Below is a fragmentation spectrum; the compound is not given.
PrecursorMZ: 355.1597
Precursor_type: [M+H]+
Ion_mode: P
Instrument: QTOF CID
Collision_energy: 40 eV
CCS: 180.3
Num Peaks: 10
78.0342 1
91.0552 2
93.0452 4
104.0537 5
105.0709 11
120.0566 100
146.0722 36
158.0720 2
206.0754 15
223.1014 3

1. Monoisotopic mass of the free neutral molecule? 354.1514
2. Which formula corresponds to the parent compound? C19H22N4OS
3. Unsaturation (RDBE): 11
4. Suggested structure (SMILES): CSCCC(NC(=O)CCc1ccccc1)c1nnc2ccccn12
